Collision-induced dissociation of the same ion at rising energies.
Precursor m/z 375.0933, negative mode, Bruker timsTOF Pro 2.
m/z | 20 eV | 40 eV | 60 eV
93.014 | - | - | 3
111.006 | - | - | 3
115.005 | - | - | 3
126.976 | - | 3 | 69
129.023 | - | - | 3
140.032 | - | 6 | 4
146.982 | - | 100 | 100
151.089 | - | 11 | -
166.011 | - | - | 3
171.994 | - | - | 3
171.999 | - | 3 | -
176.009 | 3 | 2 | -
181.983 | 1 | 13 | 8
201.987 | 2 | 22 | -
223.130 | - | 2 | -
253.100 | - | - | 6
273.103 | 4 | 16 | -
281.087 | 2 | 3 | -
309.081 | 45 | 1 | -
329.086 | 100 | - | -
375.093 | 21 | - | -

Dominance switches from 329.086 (C15H16ClF2N2O2-) to 146.982 (C6H2ClF2-) across the collision energy range.
adduct: [M+HCOO]-
fragments: 329.086 C15H16ClF2N2O2-; 309.081 C15H15ClFN2O2-; 273.103 C15H14FN2O2-; 146.982 C6H2ClF2-
formula: C15H17ClF2N2O2
smiles: O=C(NCc1cc(F)c(Cl)cc1F)NC1CC12CCOCC2
name: 1-[(4-chloro-2,5-difluorophenyl)methyl]-3-{6-oxaspiro[2.5]octan-1-yl}urea
